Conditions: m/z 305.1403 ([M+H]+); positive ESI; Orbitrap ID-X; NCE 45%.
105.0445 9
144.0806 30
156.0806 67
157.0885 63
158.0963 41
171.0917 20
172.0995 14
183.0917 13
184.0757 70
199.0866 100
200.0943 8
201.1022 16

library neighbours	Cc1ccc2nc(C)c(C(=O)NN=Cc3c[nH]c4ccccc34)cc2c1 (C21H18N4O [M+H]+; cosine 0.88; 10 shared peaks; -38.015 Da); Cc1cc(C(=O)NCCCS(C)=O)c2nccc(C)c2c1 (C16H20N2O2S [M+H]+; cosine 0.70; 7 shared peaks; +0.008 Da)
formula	C18H16N4O
precursor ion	C18H17N4O+
fragments	201.1022 C12H13N2O+, 199.0866 C12H11N2O+, 184.0757 C12H10NO+, 171.0917 C11H11N2+, 158.0963 C11H12N+, 157.0885 C11H11N+, 156.0806 C11H10N+, 144.0806 C10H10N+
rdbe	13
groups	amide, benzene ring, pyridine
smiles	Cc1ccc2nc(C)c(C(=O)NN=Cc3cccnc3)cc2c1
name	2,6-dimethyl-N'-(3-pyridinylmethylene)-3-quinolinecarbohydrazide
